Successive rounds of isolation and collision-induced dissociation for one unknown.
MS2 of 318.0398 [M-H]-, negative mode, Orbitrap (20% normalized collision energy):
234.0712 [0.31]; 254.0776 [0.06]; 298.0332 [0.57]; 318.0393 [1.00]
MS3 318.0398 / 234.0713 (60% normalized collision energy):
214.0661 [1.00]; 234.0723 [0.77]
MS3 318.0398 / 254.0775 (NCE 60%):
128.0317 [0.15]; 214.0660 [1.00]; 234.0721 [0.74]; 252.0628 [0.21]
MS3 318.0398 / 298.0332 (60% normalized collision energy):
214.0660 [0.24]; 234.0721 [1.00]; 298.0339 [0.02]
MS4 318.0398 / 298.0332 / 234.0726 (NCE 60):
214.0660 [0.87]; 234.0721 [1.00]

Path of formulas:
C16H10F2NO2S-, minus FH gives C16H9FNO2S-
{"formula": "C16H11F2NO2S", "smiles": "O=S(=O)(Nc1ccc2ccccc2c1)c1c(F)cccc1F", "name": "2,6-difluoro-N-(2-naphthyl)benzenesulfonamide"}
